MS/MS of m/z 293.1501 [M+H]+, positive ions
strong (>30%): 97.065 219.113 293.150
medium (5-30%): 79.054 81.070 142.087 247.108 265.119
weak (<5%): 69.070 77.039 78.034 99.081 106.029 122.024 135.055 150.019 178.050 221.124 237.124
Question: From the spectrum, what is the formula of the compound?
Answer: C15H20N2O4
Question: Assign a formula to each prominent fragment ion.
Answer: 265.119 C13H17N2O4+; 247.108 C13H15N2O3+; 219.113 C12H15N2O2+; 97.065 C6H9O+; 81.070 C6H9+
Question: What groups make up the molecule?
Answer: ester; amide; pyridine
Question: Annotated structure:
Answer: CCOC(=O)c1ccc(C(=O)NCC2CCCOC2)nc1
Question: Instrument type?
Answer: Bruker timsTOF Pro 2
Question: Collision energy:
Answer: stepped 20/40/60 eV
Question: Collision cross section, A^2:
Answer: 173.4
